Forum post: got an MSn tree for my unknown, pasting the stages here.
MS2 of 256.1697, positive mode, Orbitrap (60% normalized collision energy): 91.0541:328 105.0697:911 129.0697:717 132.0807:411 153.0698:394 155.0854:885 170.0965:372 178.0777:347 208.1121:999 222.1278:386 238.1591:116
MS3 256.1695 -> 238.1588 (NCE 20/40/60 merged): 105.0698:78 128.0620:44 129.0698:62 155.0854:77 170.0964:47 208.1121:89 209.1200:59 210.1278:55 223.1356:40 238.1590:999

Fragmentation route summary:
C17H22NO+ -(H2O)-> C17H20N+
1. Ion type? [M+H]+
2. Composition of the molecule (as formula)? C17H21NO
3. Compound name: UNII-3I7Q54OZV9
4. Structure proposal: Cc1cccc(C#CC2(O)CCCC3NCCC32)c1
